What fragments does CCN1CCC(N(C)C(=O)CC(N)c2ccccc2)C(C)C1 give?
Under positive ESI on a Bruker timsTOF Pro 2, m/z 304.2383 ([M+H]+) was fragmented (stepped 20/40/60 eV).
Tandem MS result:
Peak m/z	I(rel)	label
79.0544	3	C6H7+
82.0653	2	C5H8N+
96.0812	2	C6H10N+
98.0967	9	C6H12N+
106.0656	11	C7H8N+
124.1124	20	C8H14N+
126.1281	100	C8H16N+
131.0496	3	C9H7O+
141.1028	2	C7H13N2O+
155.1183	4	C8H15N2O+
183.1498	29	C10H19N2O+
199.1814	16	C11H23N2O+
230.1542	3	C15H20NO+
287.2124	31	C18H27N2O+
304.2388	56	C18H30N3O+
Collision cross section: 171.4
